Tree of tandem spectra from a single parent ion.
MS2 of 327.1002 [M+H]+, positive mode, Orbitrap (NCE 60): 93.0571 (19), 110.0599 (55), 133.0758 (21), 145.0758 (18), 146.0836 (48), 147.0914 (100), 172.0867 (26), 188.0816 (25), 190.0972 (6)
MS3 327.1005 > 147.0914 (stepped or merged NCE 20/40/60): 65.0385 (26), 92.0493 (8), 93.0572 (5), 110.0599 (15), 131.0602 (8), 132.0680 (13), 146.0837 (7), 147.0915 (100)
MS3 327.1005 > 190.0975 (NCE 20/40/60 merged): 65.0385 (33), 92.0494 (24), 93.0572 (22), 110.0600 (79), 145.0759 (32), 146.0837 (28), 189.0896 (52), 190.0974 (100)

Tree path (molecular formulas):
C17H16ClN4O+ -(C8H5ClN2O)-> C9H11N2+
C17H16ClN4O+ -(C7H4ClN)-> C10H12N3O+
FORMULA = C17H15ClN4O
SMILES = Cc1ccc2nc(C)c(C(=O)NN=Cc3cccc(Cl)c3)n2c1
NAME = N'-(3-chlorobenzylidene)-2,6-dimethylimidazo[1,2-a]pyridine-3-carbohydrazide
